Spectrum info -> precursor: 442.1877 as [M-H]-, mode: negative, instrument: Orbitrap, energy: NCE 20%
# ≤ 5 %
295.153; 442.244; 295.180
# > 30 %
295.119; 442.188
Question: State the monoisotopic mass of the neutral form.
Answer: 443.1957
Question: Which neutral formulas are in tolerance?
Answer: C25H25N5O3 (-1.7 ppm), C20H33F4NOS2 (+2.3 ppm), C13H28F2N9O4P (-4.6 ppm); 70 CHNOPSFCl formulas within 5 ppm
Question: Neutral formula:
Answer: C25H25N5O3
Question: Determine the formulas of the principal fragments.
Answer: 295.119 C16H15N4O2-
Question: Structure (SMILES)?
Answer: COc1ccc(-c2cc3nc4c(c(=O)n3[nH]2)CCN(C(=O)Nc2ccc(C)cc2C)C4)cc1
